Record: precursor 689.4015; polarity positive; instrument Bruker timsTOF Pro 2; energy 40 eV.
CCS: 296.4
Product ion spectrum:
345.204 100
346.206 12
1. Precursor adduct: [2M+H]+
2. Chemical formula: C17H24N6O2
3. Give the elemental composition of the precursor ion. C34H49N12O4+
